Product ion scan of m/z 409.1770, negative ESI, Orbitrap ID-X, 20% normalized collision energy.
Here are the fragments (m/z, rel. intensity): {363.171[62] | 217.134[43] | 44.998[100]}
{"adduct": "[M+HCOO]-", "fragments": "363.171 C22H23N2O3-, 217.134 C13H17N2O-", "neutral_losses": "CH2O2 (formic acid from the adduct) to 363.171", "formula": "C22H24N2O3", "smiles": "Cc1ccccc1C(=O)NC1CCN(C(=O)C2COc3ccccc32)CC1"}
